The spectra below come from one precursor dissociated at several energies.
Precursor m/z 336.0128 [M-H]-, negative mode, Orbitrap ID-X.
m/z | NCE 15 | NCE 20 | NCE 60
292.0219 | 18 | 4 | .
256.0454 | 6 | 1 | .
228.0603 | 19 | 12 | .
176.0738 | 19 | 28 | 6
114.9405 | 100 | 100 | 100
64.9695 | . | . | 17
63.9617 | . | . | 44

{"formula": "C12H16ClNO4S2", "smiles": "CC1CC(C)CN(S(=O)(=O)c2cc(C(=O)O)c(Cl)s2)C1"}
